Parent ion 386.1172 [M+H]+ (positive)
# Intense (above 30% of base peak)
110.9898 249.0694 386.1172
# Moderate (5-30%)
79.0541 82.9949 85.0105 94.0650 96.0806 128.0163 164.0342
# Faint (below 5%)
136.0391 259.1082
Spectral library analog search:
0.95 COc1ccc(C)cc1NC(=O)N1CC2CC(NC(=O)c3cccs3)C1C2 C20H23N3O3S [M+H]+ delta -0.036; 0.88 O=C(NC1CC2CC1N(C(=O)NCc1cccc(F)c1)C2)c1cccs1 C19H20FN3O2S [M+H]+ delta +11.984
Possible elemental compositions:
C19H19N3O4S (+0.8 ppm), C16H23ClF3NO2S (+2.4 ppm), C14H14F3N7O3 (-2.9 ppm), C16H17F6NO3 (-3.5 ppm), C20H20FN3S2 (+4.3 ppm); 68 CHNOPSFCl formulas within 5 ppm
Which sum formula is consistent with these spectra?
C19H19N3O4S
Which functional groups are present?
amide, urea, benzene ring, piperidine, pyrrolidine, thiophene
Give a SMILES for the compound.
O=C(NC1CC2CC1N(C(=O)Nc1ccc3c(c1)OCO3)C2)c1cccs1
MS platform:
Orbitrap ID-X, MSn scans merged into one pseudo-MS2
Energy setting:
merged NCE 20/30/40/60
